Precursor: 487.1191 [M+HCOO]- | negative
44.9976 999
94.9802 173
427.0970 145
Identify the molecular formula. C22H20ClFN4O3
Substructure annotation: amide, methoxy, aniline nitrogen, benzene ring, piperazine, aryl fluoride, aryl chloride
Propose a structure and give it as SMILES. COc1cc(=O)n(-c2ccc(F)cc2)nc1C(=O)N1CCN(c2cccc(Cl)c2)CC1
Instrument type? Orbitrap ID-X
CE: NCE 15
